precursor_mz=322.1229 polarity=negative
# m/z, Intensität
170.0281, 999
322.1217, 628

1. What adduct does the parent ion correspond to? [M-H]-
2. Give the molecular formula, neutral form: C15H21N3O3S
3. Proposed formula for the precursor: C15H20N3O3S-
4. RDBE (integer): 7
5. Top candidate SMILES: Cc1ccc(S(=O)(=O)NC(=O)NN2CC3CCCC3C2)cc1
6. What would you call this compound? gliclazide
7. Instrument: Orbitrap ID-X
8. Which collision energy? NCE 20%
